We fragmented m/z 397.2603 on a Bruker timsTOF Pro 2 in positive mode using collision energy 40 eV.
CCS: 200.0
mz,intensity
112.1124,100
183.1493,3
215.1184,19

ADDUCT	[M+H]+
CANDIDATE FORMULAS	C23H32N4O2 (+1.3 ppm), C13H30F2N10O2 (+2.3 ppm), C20H38F2O3S (+5.2 ppm), C21H42Cl2O2 (-8.0 ppm); 42 CHNOPSFCl formulas within 10 ppm
FORMULA	C23H32N4O2
GROUPS	amide; tertiary amine; benzene ring; morpholine; pyrrolidine; pyrazole
SMILES	Cc1nn(-c2ccccc2)c(C)c1C1COCCN1C(=O)CN1CCC(C)(C)C1
